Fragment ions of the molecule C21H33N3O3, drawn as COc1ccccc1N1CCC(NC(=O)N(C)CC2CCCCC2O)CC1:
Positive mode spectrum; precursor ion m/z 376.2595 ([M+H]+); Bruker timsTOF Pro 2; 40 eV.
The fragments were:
moz: 88.0402; y: 2
moz: 126.1285; y: 3; id: C8H16N+
moz: 136.0767; y: 10; id: C8H10NO+
moz: 144.1393; y: 4; id: C8H18NO+
moz: 162.0922; y: 7; id: C10H12NO+
moz: 188.1081; y: 7; id: C12H14NO+
moz: 190.1235; y: 44; id: C12H16NO+
moz: 233.1289; y: 100; id: C13H17N2O2+
